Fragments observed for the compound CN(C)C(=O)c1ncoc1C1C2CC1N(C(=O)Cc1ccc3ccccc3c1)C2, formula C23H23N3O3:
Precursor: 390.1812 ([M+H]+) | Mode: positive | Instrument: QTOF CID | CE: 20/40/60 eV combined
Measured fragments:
Large, > 30 %: 222.125
Medium, 5–30 %: 68.050 110.024 134.024 141.070 155.082 177.066 179.082 390.182
Small, ≤ 5 %: 115.055 132.045 165.103
Ion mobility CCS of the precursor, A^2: 184.4
